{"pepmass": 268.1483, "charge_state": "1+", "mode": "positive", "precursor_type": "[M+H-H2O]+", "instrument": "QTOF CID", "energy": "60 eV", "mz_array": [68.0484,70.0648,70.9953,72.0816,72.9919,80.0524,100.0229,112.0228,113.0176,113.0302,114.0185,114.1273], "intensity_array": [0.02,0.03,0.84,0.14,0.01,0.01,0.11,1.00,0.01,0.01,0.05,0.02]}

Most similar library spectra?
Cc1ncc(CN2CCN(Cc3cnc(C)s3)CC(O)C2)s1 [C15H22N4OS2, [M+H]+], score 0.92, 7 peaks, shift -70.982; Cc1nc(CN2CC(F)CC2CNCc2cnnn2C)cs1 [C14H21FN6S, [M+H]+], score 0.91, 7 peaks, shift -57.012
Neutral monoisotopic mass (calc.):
285.1511
Possible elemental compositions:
C11H17F2N7 (+0.8 ppm), C13H23N3O2S (+1.7 ppm), C8H24ClN7S (+4.7 ppm), C10H21F2N3O4 (+5.5 ppm), C9H23N3O7 (-7.1 ppm); 17 CHNOPSFCl formulas within 10 ppm
Give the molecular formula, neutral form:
C13H23N3O2S
Major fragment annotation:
112.0228 C5H6NS+, 100.0229 C4H6NS+, 72.0816 C4H10N+
Present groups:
alcohol, urea, thiazole
Inferred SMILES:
Cc1ncc(CNC(=O)N(CC(C)(C)O)C(C)C)s1
